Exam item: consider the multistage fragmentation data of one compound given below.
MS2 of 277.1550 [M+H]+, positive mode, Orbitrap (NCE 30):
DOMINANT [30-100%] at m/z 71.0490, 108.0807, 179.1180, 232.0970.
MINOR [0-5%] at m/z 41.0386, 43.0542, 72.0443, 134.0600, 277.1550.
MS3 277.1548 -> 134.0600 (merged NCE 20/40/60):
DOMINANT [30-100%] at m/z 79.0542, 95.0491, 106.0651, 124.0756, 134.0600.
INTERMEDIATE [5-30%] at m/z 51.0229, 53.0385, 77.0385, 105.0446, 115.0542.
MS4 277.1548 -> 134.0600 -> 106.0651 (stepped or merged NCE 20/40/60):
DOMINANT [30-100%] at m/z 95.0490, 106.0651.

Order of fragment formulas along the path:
C15H21N2O3+ -(C7H13NO2)-> C8H8NO+ -(CO)-> C7H8N+
- Anyone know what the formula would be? C15H20N2O3
- Molecular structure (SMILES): CCNC(=O)c1ccc(C)c(NC(=O)C2CCCO2)c1
- What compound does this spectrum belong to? (2R)-N-[5-(ethylcarbamoyl)-2-methylphenyl]oxolane-2-carboxamide
